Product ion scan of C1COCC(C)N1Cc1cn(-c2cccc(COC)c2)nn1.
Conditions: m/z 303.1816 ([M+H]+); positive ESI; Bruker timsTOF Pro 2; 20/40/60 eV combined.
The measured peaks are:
BIG PEAKS: [114.0917 [C6H12NO+], 115.0546, 138.0916, 142.0655, 144.0811, 275.1758, 303.1819 [C16H23N4O2+]]
MID-SIZE PEAKS: [174.0916]
Collision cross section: 180.4
